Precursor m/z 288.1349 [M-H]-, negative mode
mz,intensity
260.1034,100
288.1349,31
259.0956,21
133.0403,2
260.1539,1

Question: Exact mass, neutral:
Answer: 289.1426
Question: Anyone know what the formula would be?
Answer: C15H19N3O3
Question: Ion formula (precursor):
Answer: C15H18N3O3-
Question: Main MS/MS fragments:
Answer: 260.1034 C13H14N3O3-; 259.0956 C13H13N3O3-
Question: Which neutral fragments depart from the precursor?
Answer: C2H4 (ethylene) to 260.1034
Question: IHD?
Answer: 8
Question: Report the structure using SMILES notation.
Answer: CCOc1nc2ccc(C(=O)NCC3CCCO3)cc2[nH]1
Question: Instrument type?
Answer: Orbitrap ID-X
Question: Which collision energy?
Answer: NCE 30
